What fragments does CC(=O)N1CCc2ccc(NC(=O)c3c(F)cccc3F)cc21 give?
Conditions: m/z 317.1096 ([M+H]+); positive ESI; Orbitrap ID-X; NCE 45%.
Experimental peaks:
abundant: 136.075; 275.099 [C15H13F2N2O+]
less abundant: 118.065 [C8H8N+]; 133.076 [C8H9N2+]; 141.014 [C7H3F2O+]; 257.088 [C15H11F2N2+]
low abundance: 134.059 [C8H8NO+]; 299.099 [C17H13F2N2O+]
